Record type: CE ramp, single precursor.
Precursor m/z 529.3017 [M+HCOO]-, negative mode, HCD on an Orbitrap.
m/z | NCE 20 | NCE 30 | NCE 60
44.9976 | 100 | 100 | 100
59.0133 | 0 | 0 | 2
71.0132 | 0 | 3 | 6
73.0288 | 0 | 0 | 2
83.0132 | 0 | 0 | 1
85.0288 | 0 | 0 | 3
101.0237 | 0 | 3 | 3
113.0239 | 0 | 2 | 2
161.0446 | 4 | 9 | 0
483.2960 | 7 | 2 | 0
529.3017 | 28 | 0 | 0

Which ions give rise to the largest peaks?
44.9976 CHO2-
Molecular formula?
C26H44O8
Compound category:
Lipids and lipid-like molecules > Prenol lipids
Origin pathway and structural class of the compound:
Terpenoids; Diterpenoids
What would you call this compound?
Darutoside
Resolved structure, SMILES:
CC1(C(O)CO)C=C2CCC3C(C)(C)C(OC4OC(CO)C(O)C(O)C4O)CCC3(C)C2CC1
From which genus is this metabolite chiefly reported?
Sigesbeckia
